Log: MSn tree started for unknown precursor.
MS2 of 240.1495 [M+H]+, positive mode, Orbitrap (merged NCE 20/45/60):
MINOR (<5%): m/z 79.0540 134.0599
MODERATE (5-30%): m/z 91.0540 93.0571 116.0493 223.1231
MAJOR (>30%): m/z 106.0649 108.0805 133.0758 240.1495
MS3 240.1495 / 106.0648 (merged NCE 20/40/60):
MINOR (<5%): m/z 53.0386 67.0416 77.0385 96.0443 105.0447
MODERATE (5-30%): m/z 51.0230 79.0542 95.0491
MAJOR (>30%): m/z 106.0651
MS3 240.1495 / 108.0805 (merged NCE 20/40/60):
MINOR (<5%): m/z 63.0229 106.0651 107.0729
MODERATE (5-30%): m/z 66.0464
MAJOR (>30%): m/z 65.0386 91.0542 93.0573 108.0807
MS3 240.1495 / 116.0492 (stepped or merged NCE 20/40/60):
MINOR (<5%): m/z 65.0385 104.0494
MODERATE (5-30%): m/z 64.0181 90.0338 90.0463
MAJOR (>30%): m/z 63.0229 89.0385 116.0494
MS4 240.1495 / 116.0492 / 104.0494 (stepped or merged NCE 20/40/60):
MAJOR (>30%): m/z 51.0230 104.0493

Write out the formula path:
C15H18N3+, minus C8H10N2 gives C7H8N+
C15H18N3+, minus C8H8N2 gives C7H10N+
C15H18N3+, minus C7H12N2 gives C8H6N+, minus C gives C7H6N+
Elemental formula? C15H17N3
Which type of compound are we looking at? Benzenoids > Benzene and substituted derivatives > Toluenes
Structure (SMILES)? Cc1ccccc1N=C(N)Nc1ccccc1C
Give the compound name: 1,3-Di-o-tolylguanidine
